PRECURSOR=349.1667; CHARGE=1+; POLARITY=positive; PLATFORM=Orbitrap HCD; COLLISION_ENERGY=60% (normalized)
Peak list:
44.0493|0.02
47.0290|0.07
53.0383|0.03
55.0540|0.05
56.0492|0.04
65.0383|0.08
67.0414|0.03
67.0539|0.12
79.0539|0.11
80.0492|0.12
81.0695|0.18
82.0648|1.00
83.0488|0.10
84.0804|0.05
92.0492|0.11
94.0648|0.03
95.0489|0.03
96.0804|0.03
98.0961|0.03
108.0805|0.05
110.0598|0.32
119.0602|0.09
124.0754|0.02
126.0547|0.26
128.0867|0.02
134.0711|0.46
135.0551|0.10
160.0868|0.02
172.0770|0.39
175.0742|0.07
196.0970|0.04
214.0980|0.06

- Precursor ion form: [M+H]+
- Formulas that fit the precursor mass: C17H21FN4O3 (-1.0 ppm), C16H29Cl2F3 (-1.2 ppm), C16H25FO7 (+2.8 ppm), C14H27F3O4S (+3.5 ppm), C11H27Cl2FN6O (-3.8 ppm); 32 CHNOPSFCl formulas within 5 ppm
- Assigned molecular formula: C17H21FN4O3
- formula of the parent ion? C17H22FN4O3+
- Propose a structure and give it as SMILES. Cc1cccc(-c2noc(CC3CCN(C(=O)OCCF)CC3)n2)n1
